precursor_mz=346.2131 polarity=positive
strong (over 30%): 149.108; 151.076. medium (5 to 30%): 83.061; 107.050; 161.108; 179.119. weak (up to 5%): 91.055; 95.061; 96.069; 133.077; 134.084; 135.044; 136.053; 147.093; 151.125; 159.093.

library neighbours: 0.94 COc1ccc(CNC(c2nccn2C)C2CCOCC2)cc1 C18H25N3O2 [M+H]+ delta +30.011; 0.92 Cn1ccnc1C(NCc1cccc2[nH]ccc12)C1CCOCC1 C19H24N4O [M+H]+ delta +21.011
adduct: [M+H]+
candidate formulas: C19H27N3O3 (+1.7 ppm), C17H29F2N3S (+2.3 ppm), C16H31ClF3NO (+3.5 ppm), C9H28FN9O2S (-3.6 ppm), C17H26F3N3O (+8.8 ppm); 27 CHNOPSFCl formulas within 10 ppm
formula: C19H27N3O3
precursor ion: C19H28N3O3+
fragments: 179.119 C10H15N2O+; 161.108 C10H13N2+; 151.076 C9H11O2+; 149.108 C9H13N2+; 83.061 C4H7N2+
groups: methoxy, secondary amine, benzene ring, imidazole
smiles: COc1ccc(CNC(c2nccn2C)C2CCOCC2)cc1OC
instrument: Bruker timsTOF Pro 2
collision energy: 40 eV
ccs: 181.0
